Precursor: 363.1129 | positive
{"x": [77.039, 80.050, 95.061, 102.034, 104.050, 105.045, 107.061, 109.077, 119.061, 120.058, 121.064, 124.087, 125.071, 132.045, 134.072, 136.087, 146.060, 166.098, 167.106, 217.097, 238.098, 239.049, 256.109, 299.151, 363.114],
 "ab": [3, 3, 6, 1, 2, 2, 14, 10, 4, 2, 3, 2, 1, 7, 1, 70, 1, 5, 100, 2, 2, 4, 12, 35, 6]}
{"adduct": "[M+H]+", "candidate_formulas": "C16H18N4O4S (+2.1 ppm), C12H26O8S2 (-3.6 ppm), C14H20F5O3P (-3.9 ppm), C11H24FN2O6PS (-5.7 ppm), C17H19FN4S2 (+5.8 ppm); 115 CHNOPSFCl formulas within 10 ppm", "formula": "C16H18N4O4S", "fragments": "136.087 C7H10N3+; 132.045 C8H6NO+; 109.077 C6H9N2+; 107.061 C6H7N2+; 95.061 C5H7N2+", "rdbe": "10", "smiles": "c1(C2CN(S(=O)(=O)Cc3noc4ccccc34)CCO2)cnn(C)c1", "instrument": "Bruker timsTOF Pro 2", "collision_energy": "stepped 20/40/60 eV", "ccs": "182.5"}
